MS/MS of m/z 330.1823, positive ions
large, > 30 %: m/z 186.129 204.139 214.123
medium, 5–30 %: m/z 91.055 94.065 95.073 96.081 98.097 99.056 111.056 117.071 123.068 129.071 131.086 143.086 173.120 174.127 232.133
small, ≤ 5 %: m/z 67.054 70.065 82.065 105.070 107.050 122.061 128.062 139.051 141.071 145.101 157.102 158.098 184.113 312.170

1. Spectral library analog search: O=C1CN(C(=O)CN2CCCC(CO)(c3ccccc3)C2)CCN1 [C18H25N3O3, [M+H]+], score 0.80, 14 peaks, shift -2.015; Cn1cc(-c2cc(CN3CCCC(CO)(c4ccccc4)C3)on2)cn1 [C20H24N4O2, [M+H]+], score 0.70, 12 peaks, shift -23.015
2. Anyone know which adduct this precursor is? [M+H]+
3. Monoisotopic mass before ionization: 329.1739
4. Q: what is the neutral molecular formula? C18H23N3O3
5. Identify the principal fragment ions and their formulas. 214.123 C14H16NO+; 204.139 C13H18NO+; 186.129 C13H16N+; 96.081 C6H10N+; 91.055 C7H7+
6. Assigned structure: Cc1cc(NC(=O)CN2CCCC(CO)(c3ccccc3)C2)no1
7. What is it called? 2-[3-(hydroxymethyl)-3-phenylpiperidin-1-yl]-N-(5-methyl-1,2-oxazol-3-yl)acetamide
8. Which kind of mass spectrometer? Bruker timsTOF Pro 2
9. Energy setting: 40 eV
10. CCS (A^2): 178.8
